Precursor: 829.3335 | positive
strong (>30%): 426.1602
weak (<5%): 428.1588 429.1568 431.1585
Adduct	[2M+Na]+
Formula	C21H23F2N3O3
Instrument	Bruker timsTOF Pro 2
Collision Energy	40 eV
Ccs	275.1
